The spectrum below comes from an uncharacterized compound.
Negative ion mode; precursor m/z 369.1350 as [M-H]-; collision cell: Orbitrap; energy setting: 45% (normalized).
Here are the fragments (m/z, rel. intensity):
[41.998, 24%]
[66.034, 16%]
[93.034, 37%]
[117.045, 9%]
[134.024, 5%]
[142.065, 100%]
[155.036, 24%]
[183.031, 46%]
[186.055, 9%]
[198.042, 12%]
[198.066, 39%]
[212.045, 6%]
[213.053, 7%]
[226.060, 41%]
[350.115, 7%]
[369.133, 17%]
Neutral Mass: 370.1430
Precursor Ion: C22H17N4O2-
Fragments: 226.060 C12H8N3O2-; 198.066 C11H8N3O-; 142.065 C10H8N-
Diagnostic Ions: 41.998 = cyanate
Formula: C22H18N4O2
Rdbe: 16
Groups: amide; benzene ring
Smiles: Cn1nc(-c2ccccc2NC(=O)c2ccc(-n3cccc3)cc2)ccc1=O
